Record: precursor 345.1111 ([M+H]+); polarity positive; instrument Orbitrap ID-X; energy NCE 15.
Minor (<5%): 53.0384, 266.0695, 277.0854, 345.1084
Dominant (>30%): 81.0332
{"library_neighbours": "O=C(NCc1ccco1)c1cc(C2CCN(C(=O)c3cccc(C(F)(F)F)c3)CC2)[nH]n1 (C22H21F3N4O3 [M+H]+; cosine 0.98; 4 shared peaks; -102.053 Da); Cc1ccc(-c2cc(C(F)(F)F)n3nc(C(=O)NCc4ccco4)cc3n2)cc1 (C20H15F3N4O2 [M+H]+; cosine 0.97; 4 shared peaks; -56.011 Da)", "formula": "C17H17ClN4O2", "smiles": "CCCc1c(C(=O)NCc2ccco2)nnn1-c1ccc(Cl)cc1"}
